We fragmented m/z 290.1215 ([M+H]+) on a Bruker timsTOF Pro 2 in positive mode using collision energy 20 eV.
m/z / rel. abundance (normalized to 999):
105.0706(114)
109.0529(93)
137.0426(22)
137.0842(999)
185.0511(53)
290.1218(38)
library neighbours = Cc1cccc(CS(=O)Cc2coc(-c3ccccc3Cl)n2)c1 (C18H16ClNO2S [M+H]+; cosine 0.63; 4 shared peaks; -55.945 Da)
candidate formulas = C10H18F3NO5 (+1.8 ppm), C16H19NO2S (+2.0 ppm), C11H20ClN5S (+4.9 ppm), C9H22ClFN3O2P (+6.9 ppm), C13H23NO2S2 (-9.7 ppm); 27 CHNOPSFCl formulas within 10 ppm
formula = C16H19NO2S
groups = benzene ring; pyridine
smiles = CCOc1cccc(CS(=O)Cc2ccccc2C)n1
name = 2-ethoxy-6-{[(2-methylphenyl)methanesulfinyl]methyl}pyridine
